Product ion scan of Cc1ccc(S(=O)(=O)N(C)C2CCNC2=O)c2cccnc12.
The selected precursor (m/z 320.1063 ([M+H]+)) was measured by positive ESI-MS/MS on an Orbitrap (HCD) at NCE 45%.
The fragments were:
• mass=70.0650;height=29 = C4H8N+
• mass=85.0521;height=35 = C4H7NO+
• mass=113.0709;height=51 = C5H9N2O+
• mass=142.0652;height=240 = C10H8N+
• mass=143.0729;height=1000 = C10H9N+
• mass=144.0808;height=132 = C10H10N+
• mass=146.0600;height=32
• mass=160.0757;height=238
• mass=170.0715;height=28
• mass=208.0430;height=61 = C10H10NO2S+
• mass=263.0850;height=26 = C13H15N2O2S+
• mass=320.1066;height=32 = C15H18N3O3S+
